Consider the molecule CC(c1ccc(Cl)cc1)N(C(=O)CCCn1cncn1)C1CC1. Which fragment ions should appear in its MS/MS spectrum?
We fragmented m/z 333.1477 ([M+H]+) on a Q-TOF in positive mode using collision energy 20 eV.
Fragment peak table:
MZ	RelativeIntensity
126.0920	100.0
139.0316	9.3
195.1243	3.0
264.1158	28.6
